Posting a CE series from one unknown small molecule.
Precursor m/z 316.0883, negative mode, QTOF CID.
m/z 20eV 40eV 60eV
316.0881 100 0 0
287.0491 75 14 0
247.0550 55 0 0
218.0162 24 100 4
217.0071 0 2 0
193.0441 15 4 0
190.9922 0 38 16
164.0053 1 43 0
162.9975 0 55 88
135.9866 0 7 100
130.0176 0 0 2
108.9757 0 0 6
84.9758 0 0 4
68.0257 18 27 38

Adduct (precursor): [M-H]-. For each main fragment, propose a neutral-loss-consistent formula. 287.0491 C12H9N5O2S-, 247.0550 C12H11N2O2S-, 193.0441 C9H9N2OS-, 190.9922 C8H3N2O2S-, 162.9975 C7H3N2OS-, 68.0257 C2H2N3-. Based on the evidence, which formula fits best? C14H15N5O2S. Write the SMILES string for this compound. CCOc1ccc2nc(NC(=O)CCn3cncn3)sc2c1. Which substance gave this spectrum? N-(6-ethoxy-1,3-benzothiazol-2-yl)-3-(1H-1,2,4-triazol-1-yl)propanamide.
